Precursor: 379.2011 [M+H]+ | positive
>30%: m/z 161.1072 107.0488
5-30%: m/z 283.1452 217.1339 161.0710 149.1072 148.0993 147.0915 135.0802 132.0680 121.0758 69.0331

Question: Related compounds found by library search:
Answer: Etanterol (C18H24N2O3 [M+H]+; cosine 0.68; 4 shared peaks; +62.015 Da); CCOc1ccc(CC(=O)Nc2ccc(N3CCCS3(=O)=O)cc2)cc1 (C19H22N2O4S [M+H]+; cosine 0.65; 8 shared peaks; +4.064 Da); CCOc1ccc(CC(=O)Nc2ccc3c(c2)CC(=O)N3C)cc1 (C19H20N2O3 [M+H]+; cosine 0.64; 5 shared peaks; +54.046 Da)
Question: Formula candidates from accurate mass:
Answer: C23H26N2O3 (-1.4 ppm), C12H28F2N4O7 (+3.2 ppm), C17H31ClN2O5 (+4.4 ppm); 31 CHNOPSFCl formulas within 5 ppm
Question: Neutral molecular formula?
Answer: C23H26N2O3
Question: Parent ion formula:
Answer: C23H27N2O3+
Question: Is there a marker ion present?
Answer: 107.0488 = hydroxybenzyl
Question: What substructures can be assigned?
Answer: amide, benzene ring
Question: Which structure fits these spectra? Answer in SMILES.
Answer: CCOc1ccc(CC(=O)Nc2ccc3c(c2)CCCN3C(=O)C2CC2)cc1
Question: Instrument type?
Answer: Orbitrap ID-X
Question: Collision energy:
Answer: NCE 60
